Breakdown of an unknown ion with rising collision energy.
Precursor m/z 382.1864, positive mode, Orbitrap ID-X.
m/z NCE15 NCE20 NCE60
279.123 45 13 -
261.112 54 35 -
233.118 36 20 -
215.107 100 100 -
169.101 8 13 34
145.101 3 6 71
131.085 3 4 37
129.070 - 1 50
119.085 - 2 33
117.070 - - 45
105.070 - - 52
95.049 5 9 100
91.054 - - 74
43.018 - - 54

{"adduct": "[M+NH4]+", "fragments": "279.123 C15H19O5+, 261.112 C15H17O4+, 233.118 C14H17O3+, 215.107 C14H15O2+, 43.018 C2H3O+", "formula": "C19H24O7", "smiles": "C=C(C)C(=O)OC1CC(C)(O)C(=O)CC(O)C(C)=CC2OC(=O)C(=C)C21"}
